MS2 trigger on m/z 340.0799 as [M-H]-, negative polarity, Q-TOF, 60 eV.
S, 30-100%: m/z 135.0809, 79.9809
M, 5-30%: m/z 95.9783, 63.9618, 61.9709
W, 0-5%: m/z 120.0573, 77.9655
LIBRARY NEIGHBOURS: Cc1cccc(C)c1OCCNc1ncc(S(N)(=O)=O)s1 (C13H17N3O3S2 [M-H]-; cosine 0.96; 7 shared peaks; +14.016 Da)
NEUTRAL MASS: 341.0868
FORMULA: C14H19N3O3S2
FRAGMENTS: 135.0809 C9H11O-, 79.9809 H2NO2S-, 61.9709 NOS-
SMILES: CC(C)c1ccccc1OCCNc1ncc(S(N)(=O)=O)s1
